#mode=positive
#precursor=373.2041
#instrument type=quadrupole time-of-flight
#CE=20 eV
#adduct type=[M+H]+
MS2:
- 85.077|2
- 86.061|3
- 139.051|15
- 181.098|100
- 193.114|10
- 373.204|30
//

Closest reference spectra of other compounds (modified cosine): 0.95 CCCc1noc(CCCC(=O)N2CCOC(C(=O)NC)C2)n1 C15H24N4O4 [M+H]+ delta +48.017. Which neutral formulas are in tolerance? C20H25FN4O2 (+1.8 ppm), C17H31F3O3S (+6.0 ppm), C15H28N6O3S (+6.6 ppm), C20H30F2O2S (+9.0 ppm); 63 CHNOPSFCl formulas within 10 ppm. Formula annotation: C20H25FN4O2. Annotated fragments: 193.114 C11H14FN2+, 181.098 C9H13N2O2+, 139.051 C6H7N2O2+, 86.061 C4H8NO+. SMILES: C1CC1N1CCN(C(=O)CCCc2nc(CCC)no2)c2cc(F)ccc21.
